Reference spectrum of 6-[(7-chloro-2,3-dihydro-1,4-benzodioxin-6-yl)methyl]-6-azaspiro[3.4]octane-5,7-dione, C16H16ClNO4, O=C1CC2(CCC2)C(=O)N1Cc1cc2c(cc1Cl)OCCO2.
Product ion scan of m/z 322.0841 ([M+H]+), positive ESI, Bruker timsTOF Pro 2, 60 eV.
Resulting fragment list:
74.0157:4[C6H2+] 75.0236:15[C6H3+] 91.0548:22[C7H7+] 101.0391:2[C8H5+] 102.0474:4[C8H6+] 111.0001:33[C6H4Cl+] 120.0573:2 127.0316:7[C7H8Cl+] 129.0104:5[C6H6ClO+] 138.9955:11[C7H4ClO+] 155.0264:18[C8H8ClO+] 157.0059:100[C7H6ClO2+] 165.0106:14[C9H6ClO+] 183.0215:56[C9H8ClO2+]
Ion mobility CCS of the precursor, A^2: 168.6
